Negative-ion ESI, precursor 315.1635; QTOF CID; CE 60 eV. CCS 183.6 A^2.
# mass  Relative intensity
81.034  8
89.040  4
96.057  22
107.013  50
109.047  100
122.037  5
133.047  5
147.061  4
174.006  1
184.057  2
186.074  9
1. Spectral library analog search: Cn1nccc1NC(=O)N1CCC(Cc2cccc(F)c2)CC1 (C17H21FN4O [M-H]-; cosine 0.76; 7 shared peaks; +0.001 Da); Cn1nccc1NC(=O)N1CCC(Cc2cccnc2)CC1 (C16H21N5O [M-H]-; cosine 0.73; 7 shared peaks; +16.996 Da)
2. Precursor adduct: [M-H]-
3. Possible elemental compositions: C17H21FN4O (+2.6 ppm), C12H21F5N4 (+6.8 ppm), C8H25ClN8O3 (-9.6 ppm); 24 CHNOPSFCl formulas within 10 ppm
4. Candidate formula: C17H21FN4O
5. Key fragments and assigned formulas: 186.074 C12H9FN-, 109.047 C7H6F-, 107.013 C4HN3O-, 96.057 C4H6N3-, 81.034 C5H5O-
6. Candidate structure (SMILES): Cc1cc(F)ccc1C1CCN(C(=O)Nc2ccnn2C)CC1
